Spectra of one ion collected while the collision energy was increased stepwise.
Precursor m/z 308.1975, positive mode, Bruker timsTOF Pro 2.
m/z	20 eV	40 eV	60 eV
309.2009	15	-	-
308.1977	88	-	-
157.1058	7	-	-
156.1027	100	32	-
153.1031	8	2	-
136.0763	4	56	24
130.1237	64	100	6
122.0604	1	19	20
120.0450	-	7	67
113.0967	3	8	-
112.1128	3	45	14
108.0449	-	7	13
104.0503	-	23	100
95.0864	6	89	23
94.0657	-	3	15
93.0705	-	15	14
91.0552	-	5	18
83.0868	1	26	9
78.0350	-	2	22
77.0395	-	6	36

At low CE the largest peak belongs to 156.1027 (C8H14NO2+); by high CE, 104.0503 (C7H6N+) is largest.
Q: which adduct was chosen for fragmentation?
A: [M+H]+
Q: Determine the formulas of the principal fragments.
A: 156.1027 C8H14NO2+; 136.0763 C8H10NO+; 130.1237 C7H16NO+; 122.0604 C7H8NO+; 120.0450 C7H6NO+; 112.1128 C7H14N+; 108.0449 C6H6NO+; 104.0503 C7H6N+
Q: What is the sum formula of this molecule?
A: C16H25N3O3
Q: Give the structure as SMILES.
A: COc1ncccc1CCNC(=O)N1CC(C)C(C)(CO)C1
Q: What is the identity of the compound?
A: 3-(hydroxymethyl)-N-[2-(2-methoxypyridin-3-yl)ethyl]-3,4-dimethylpyrrolidine-1-carboxamide
